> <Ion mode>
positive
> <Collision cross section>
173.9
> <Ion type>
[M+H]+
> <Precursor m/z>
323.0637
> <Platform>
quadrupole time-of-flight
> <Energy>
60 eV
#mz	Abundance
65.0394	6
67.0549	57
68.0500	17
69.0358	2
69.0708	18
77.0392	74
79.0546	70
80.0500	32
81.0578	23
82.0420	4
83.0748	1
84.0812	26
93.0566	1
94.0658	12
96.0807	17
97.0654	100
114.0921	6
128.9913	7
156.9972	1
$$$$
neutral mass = 322.0554
precursor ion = C12H17ClFN2O3S+
fragments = 97.0654 C6H9O+; 84.0812 C5H10N+; 81.0578 C5H7N+; 80.0500 C5H6N+; 79.0546 C6H7+; 69.0708 C5H9+; 68.0500 C4H6N+; 67.0549 C5H7+
formula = C12H16ClFN2O3S
rdbe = 5
groups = primary amine, sulfonamide, benzene ring, aryl fluoride, aryl chloride
smiles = c1(Cl)cc(F)cc(S(=O)(=O)NC2(CN)CCOCC2)c1
